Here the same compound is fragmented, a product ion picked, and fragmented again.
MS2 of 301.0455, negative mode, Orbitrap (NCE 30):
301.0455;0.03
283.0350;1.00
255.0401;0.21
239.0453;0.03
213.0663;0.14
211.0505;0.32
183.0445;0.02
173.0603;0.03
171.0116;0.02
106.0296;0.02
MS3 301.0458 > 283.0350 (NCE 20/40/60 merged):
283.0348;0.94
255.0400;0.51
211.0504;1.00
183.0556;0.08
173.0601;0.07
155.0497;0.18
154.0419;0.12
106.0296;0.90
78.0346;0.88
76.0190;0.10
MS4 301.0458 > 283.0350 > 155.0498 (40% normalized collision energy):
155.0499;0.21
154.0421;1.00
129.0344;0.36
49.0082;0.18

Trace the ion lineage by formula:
C14H9N2O6- -(H2O)-> C14H7N2O5-
Identify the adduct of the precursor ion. [M-H]-
Deduce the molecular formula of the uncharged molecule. C14H10N2O6
Based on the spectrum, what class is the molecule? Organoheterocyclic compounds > Azobenzenes
2D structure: O=C(O)c1cc(N=Nc2ccc(O)c(C(=O)O)c2)ccc1O
Record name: Olsalazine
